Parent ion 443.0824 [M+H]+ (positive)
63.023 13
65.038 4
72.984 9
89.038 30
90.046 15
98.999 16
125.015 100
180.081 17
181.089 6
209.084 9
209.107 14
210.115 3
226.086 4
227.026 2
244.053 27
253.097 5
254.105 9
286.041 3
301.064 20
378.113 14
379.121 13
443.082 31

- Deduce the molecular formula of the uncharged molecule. C22H19ClN2O4S
- SMILES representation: c1(CS(=O)(=O)Nc2ccc3c(c2)C(=O)N(C)c2cc(C)ccc2O3)ccccc1Cl
- Instrument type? Orbitrap ID-X, MSn scans merged into one pseudo-MS2
- Energy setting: NCE 20/30/40/60 merged
